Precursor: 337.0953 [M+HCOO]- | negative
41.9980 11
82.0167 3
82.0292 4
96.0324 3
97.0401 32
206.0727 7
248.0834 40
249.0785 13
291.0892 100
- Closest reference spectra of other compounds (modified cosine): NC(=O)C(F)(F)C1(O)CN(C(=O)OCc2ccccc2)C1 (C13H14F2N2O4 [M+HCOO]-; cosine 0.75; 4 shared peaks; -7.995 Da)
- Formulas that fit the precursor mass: C13H13FN4O3 (-0.2 ppm), C9H17F4N2O2P (+2.5 ppm), C15H17ClN2O2 (-2.6 ppm), C10H14F2N4O4 (-4.2 ppm), C12H17FO7 (+4.3 ppm); 21 CHNOPSFCl formulas within 5 ppm
- What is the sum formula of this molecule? C13H13FN4O3
- Formula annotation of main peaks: 291.0892 C13H12FN4O3-, 248.0834 C12H11FN3O2-, 97.0401 C4H5N2O-, 82.0292 C4H4NO-, 41.9980 CNO-
- Is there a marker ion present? 41.9980 = cyanate
- Substructures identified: amide; aniline nitrogen; benzene ring; aryl fluoride
- Canonical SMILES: Cc1cc(NC(=O)CNc2ccc(F)c(C(N)=O)c2)no1
- MS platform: Orbitrap ID-X
- Energy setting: merged NCE 15/20/60
